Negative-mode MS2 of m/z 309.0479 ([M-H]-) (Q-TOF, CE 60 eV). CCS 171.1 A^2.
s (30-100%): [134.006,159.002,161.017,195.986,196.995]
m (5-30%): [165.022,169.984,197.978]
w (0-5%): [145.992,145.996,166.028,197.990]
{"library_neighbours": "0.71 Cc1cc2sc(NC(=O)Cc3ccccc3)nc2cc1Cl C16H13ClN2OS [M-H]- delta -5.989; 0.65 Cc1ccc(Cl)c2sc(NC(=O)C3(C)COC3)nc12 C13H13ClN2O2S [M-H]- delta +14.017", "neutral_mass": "310.0543", "candidate_formulas": "C14H15ClN2O2S (+2.9 ppm), C10H13F3N4S2 (+5.8 ppm), C7H11F5N4O2S (+9.3 ppm); 83 CHNOPSFCl formulas within 10 ppm", "formula": "C14H15ClN2O2S", "fragments": "197.990 C10H2N2OS-, 196.995 C8H6ClN2S-, 169.984 C7H5ClNS-, 159.002 C8H3N2S-, 134.006 C7H4NS-", "name": "rac-(2R,3S)-N-(7-chloro-4-methyl-1,3-benzothiazol-2-yl)-3-methyloxolane-2-carboxamide", "smiles": "Cc1ccc(Cl)c2sc(NC(=O)C3OCCC3C)nc12"}
